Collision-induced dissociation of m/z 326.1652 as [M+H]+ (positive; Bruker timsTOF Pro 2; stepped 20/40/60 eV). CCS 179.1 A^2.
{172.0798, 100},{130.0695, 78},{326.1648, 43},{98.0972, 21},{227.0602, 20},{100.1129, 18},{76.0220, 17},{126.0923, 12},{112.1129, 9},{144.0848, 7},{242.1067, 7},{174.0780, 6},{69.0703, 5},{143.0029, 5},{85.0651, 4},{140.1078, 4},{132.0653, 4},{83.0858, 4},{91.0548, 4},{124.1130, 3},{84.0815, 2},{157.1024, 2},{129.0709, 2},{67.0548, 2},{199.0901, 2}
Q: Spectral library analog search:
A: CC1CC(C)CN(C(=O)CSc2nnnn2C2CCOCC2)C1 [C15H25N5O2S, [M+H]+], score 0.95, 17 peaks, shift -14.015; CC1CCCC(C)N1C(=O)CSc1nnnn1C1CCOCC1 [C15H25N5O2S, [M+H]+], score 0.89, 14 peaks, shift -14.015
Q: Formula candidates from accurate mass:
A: C12H17F2N9 (+1.3 ppm), C14H23N5O2S (+2.1 ppm), C12H25FN3O4P (+3.9 ppm), C10H23N5O7 (-5.6 ppm), C16H24ClN3O2 (+6.8 ppm); 31 CHNOPSFCl formulas within 10 ppm
Q: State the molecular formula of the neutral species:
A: C14H23N5O2S
Q: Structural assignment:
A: CC1CCCN(C(=O)CSc2nnnn2C2CCOCC2)C1
Q: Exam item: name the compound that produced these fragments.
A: 1-(3-methylpiperidin-1-yl)-2-{[1-(oxan-4-yl)-1H-1,2,3,4-tetrazol-5-yl]sulfanyl}ethan-1-one
